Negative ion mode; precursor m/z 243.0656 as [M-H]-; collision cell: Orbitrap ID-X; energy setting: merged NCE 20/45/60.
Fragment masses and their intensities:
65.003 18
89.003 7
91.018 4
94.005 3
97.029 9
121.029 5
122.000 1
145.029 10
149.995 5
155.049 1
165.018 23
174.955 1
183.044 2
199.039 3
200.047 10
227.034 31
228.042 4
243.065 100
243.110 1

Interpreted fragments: 227.034 C13H7O4-; 200.047 C12H8O3-; 165.018 C8H5O4-; 97.029 C5H5O2-; 89.003 C6HO-. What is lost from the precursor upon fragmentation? C6H6 (benzene) to 165.018. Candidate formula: C14H12O4. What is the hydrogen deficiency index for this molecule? 9. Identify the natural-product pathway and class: Polyketides; Phloroglucinols. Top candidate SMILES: COc1cc(O)c(C(=O)c2ccccc2)c(O)c1. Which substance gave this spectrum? Cotoin. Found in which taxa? Garcinia virgata.
